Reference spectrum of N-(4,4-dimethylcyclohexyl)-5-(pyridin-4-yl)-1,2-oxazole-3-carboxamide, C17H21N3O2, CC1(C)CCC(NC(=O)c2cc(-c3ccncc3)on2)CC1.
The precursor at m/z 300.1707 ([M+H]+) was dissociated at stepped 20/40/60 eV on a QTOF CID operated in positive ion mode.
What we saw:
79.0418   17 (C5H5N+)
80.0493   6 (C5H6N+)
92.0499   6 (C6H6N+)
104.0500   2
118.0530   2 (C7H6N2+)
119.0609   19 (C7H7N2+)
120.0450   4
147.0560   100 (C8H7N2O+)
173.0352   2 (C9H5N2O2+)
190.0618   3 (C9H8N3O2+)
300.1712   34 (C17H22N3O2+)
CCS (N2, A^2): 190.6
